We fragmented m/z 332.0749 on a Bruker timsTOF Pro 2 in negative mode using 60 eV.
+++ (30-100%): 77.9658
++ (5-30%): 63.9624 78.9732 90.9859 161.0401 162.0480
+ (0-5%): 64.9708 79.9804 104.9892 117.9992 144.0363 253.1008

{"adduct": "[M-H]-", "neutral_mass": "333.0817", "precursor_ion": "C12H18N3O4S2-", "formula": "C12H19N3O4S2", "rdbe": "5", "groups": "sulfonamide, benzene ring, piperidine", "smiles": "NS(=O)(=O)N1CCC(NS(=O)(=O)Cc2ccccc2)CC1"}
